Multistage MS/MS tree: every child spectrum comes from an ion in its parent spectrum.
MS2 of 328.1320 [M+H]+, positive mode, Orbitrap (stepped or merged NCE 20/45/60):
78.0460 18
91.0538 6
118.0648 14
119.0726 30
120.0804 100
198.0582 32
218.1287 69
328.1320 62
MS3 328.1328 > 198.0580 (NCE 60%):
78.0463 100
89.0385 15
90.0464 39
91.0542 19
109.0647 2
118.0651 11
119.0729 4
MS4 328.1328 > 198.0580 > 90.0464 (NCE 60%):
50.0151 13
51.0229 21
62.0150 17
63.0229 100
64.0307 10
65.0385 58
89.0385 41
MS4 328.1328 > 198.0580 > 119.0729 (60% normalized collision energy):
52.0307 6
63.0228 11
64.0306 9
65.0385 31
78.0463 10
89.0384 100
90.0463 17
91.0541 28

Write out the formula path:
C14H22N3O4S+ -(C5H10N2O2)-> C9H12NO2S+ -(C2H6NO2S)-> C7H6+
C14H22N3O4S+ -(C5H10N2O2)-> C9H12NO2S+ -(CH3O2S)-> C8H9N+
FORMULA: C14H21N3O4S
SMILES: c1ccc(N(C)S(C)(=O)=O)cc1CNC(=O)NC1(C)COC1
